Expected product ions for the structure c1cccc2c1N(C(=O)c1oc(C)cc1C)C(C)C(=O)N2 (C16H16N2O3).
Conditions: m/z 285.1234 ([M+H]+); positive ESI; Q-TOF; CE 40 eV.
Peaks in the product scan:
197.1073 (27, C13H13N2+), 196.1009 (29, C13H12N2+), 161.0721 (53, C9H9N2O+), 123.0447 (999, C7H7O2+), 119.0607 (75, C7H7N2+)
